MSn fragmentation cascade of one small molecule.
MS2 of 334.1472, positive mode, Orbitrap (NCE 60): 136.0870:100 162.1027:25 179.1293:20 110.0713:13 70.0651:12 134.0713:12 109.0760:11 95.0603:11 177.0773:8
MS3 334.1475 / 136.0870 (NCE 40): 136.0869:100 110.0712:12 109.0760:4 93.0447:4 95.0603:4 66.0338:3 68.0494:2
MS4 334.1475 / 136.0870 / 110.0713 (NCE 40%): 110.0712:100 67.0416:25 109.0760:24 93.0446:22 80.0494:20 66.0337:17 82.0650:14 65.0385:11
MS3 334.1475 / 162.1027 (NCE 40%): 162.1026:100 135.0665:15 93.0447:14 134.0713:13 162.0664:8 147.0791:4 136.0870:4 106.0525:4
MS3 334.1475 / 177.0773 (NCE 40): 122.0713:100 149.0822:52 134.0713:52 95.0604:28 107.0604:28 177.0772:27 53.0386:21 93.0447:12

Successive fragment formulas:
C16H18F2N5O+, minus C9H8F2N2O gives C7H10N3+, minus C2H2 gives C5H8N3+
C16H18F2N5O+, minus C7H6F2N2O gives C9H12N3+
C16H18F2N5O+, minus C8H9F2N gives C8H9N4O+
{"adduct": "[M+H]+", "formula": "C16H17F2N5O", "smiles": "Cc1ccc(N2CCN(C(=O)Nc3cc(F)cc(F)c3)CC2)nn1"}
